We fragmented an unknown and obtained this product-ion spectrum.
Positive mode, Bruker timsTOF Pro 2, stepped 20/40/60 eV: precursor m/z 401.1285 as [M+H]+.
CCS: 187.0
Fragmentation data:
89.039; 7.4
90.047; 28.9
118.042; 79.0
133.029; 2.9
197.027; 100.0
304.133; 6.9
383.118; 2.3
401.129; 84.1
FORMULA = C19H20N4O4S
GROUPS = amide; benzene ring
SMILES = CS(=O)(=O)Cc1ccc(C(=O)Nc2cccc(OCCn3cncn3)c2)cc1
